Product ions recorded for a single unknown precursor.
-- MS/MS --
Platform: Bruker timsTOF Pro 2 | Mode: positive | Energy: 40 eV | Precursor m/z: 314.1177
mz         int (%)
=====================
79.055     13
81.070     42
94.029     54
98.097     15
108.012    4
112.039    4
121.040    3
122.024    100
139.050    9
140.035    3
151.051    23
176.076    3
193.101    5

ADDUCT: [M+H]+
FORMULA: C13H19N3O4S
SMILES: CS(=O)(=O)NC1CCCC1CNC(=O)c1ncccc1O
